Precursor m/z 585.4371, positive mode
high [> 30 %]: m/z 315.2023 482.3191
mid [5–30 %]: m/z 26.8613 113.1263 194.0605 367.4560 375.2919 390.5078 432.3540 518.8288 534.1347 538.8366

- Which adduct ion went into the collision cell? [2M+H]+
- Exact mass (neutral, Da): 292.2151
- Formula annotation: C17H28N2O2
- Give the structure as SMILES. CCN(CC)C(=O)NCc1cccc(COC(C)(C)C)c1
- Library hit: 1-({3-[(tert-butoxy)methyl]phenyl}methyl)-3,3-diethylurea
- Instrument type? Bruker timsTOF Pro 2
- CE: 40 eV
- Collision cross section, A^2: 234.6
